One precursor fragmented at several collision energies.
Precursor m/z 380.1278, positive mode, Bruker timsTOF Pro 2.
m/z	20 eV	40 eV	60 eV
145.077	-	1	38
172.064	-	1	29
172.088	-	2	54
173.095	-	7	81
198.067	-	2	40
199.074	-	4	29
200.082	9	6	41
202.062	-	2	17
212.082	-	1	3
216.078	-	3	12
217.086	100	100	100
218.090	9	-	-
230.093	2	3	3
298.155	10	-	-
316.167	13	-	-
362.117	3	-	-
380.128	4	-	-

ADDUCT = [M+H]+
FRAGMENTS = 216.078 C11H10N3O2+, 202.062 C10H8N3O2+, 200.082 C11H10N3O+, 198.067 C11H8N3O+, 172.088 C10H10N3+, 145.077 C9H9N2+
FORMULA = C17H21N3O5S
NAME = 1-methyl-3-{4-[(oxan-2-yl)methanesulfonamido]phenyl}-1H-pyrazole-4-carboxylic acid
SMILES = Cn1cc(C(=O)O)c(-c2ccc(NS(=O)(=O)CC3CCCCO3)cc2)n1
